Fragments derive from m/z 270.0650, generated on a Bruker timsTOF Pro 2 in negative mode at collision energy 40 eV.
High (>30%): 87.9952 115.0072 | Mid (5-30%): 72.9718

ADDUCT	[M-H]-
NEUTRAL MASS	271.0724
FORMULA	C11H14ClN3O3
PRECURSOR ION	C11H13ClN3O3-
FRAGMENTS	115.0072 C4H4ClN2-
SMILES	Cn1ncc(Cl)c1C(=O)N1CCCC(C(=O)O)C1
NAME	1-(4-chloro-1-methyl-1H-pyrazole-5-carbonyl)piperidine-3-carboxylic acid
